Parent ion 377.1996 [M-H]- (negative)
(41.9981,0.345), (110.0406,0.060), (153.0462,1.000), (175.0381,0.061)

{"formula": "C19H27FN4O3", "precursor_ion": "C19H26FN4O3-", "fragments": "175.0381 C8H5N3O2-; 110.0406 C6H5FN-; 41.9981 CNO-", "diagnostic_ions": "41.9981 = cyanate", "smiles": "NC(=O)c1ccc(F)c(NC(=O)NCC2(N3CCOCC3)CCCCC2)c1", "instrument": "Orbitrap ID-X", "collision_energy": "NCE 60%"}
